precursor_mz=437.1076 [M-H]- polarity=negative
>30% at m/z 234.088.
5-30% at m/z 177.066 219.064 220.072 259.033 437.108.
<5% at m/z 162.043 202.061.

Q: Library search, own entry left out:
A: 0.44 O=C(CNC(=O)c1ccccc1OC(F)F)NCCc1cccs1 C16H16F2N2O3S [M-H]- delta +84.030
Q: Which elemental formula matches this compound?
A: C19H17F3N4O5
Q: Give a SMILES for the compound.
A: COc1c(C)cnc2c1c(=O)n(CC(=O)Nc1ccc(OC(F)(F)F)cc1)c(=O)n2C
Q: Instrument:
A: Orbitrap ID-X
Q: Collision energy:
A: NCE 30%
